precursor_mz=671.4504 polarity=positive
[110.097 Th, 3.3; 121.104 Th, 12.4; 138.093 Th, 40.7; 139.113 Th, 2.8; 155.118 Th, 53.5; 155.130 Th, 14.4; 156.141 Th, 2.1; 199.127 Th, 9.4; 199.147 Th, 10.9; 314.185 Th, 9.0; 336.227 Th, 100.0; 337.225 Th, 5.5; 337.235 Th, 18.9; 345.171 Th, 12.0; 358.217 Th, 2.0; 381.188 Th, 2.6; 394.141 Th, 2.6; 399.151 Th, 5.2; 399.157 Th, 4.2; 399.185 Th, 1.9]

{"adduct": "[2M+H]+", "formula": "C18H29N3O3", "rdbe": "6", "groups": "lactam, urea", "smiles": "C1CC2(CCCC2NC(=O)NC2CC(=O)N(C3CC3C)C2)CCO1", "instrument": "Bruker timsTOF Pro 2", "collision_energy": "40 eV", "ccs": "253.5"}
